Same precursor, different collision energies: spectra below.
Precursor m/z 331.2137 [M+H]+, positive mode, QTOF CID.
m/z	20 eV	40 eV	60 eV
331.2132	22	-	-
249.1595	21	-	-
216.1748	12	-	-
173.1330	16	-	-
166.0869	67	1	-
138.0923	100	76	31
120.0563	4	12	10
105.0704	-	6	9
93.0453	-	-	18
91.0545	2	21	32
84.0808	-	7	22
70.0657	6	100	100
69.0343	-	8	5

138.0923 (C8H12NO+) dominates at low energy and 70.0657 (C4H8N+) at high energy.
Based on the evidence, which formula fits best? C18H26N4O2
SMILES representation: Cc1cnn(CC2CCCN2C(=O)C2CC(=O)N(CC3CC3)C2)c1
State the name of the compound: 1-(cyclopropylmethyl)-4-{2-[(4-methyl-1H-pyrazol-1-yl)methyl]pyrrolidine-1-carbonyl}pyrrolidin-2-one
